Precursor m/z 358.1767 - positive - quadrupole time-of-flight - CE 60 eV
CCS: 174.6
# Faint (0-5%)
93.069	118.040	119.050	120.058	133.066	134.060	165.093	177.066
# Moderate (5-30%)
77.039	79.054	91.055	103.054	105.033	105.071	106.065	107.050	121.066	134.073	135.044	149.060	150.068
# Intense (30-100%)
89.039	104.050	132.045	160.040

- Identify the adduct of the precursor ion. [M+H]+
- State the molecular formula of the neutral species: C19H23N3O4
- SMILES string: c1(OC)ccc(CCNC(=O)c2ccc(CNC(N)=O)cc2)cc1OC
